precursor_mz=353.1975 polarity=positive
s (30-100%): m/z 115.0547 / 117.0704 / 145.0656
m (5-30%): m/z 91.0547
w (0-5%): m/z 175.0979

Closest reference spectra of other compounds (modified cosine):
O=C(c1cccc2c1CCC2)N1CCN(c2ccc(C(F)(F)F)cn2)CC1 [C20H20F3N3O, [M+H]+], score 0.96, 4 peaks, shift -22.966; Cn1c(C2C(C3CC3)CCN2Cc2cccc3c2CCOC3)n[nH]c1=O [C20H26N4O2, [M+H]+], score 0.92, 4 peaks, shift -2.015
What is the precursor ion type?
[M+H]+
Formulas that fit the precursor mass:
C20H24N4O2 (+0.8 ppm), C17H33FO2S2 (-1.1 ppm), C13H24N10S (-1.1 ppm), C16H30ClFN2O3 (-7.6 ppm); 39 CHNOPSFCl formulas within 10 ppm
Which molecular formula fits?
C20H24N4O2
Present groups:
amide; methoxy; benzene ring; pyrrolidine
Connectivity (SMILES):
COC1CC(c2nc(C3CC3)n[nH]2)N(C(=O)c2cccc3c2CCC3)C1
Instrument:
Bruker timsTOF Pro 2
Energy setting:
60 eV
CCS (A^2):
187.4
